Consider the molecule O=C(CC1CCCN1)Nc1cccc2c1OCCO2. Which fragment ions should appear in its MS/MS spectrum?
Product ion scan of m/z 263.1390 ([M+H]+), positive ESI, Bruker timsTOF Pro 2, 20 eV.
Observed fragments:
strong (>30%): 263.1404 [C14H19N2O3+] 194.0818 [C10H12NO3+] 152.0713 [C8H10NO2+]
medium (5-30%): 70.0666 [C4H8N+]
